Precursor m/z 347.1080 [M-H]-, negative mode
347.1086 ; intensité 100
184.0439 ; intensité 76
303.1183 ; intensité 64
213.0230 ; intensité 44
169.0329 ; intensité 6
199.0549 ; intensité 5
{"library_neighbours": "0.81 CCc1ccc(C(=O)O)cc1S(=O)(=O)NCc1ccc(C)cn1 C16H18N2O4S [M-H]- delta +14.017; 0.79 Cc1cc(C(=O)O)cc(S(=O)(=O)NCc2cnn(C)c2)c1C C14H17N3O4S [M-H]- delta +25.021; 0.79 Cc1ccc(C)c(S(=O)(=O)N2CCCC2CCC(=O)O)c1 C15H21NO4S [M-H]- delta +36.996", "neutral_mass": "348.1144", "candidate_formulas": "C13H23ClF2O6 (+0.4 ppm), C17H20N2O4S (+2.6 ppm), C14H24ClF3O2S (+4.3 ppm), C20H16F4O (+4.4 ppm); 47 CHNOPSFCl formulas within 5 ppm", "formula": "C17H20N2O4S", "neutral_losses": "CO2 (carbon dioxide) to 303.1183", "smiles": "CCc1cccnc1CNS(=O)(=O)c1cc(C(=O)O)cc(C)c1C", "instrument": "Orbitrap ID-X", "collision_energy": "NCE 20"}
